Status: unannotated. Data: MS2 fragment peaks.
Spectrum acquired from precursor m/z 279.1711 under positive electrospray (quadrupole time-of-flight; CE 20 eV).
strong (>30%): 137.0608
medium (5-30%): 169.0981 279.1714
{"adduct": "[M+H]+", "formula": "C15H22N2O3", "smiles": "CC(C)c1occc1C(=O)N1CCC(C(=O)N(C)C)C1"}
